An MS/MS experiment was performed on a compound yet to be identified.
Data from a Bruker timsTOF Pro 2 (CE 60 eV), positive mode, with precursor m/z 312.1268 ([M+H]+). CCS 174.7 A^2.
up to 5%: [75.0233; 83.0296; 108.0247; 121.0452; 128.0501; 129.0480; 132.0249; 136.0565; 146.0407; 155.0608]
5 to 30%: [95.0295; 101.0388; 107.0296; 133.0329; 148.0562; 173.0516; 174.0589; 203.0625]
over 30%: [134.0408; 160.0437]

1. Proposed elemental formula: C16H14FN5O
2. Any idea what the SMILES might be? Cc1cc(C(=O)NCc2cnccn2)nn1-c1ccc(F)cc1
3. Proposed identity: 1-(4-fluorophenyl)-5-methyl-N-[(pyrazin-2-yl)methyl]-1H-pyrazole-3-carboxamide
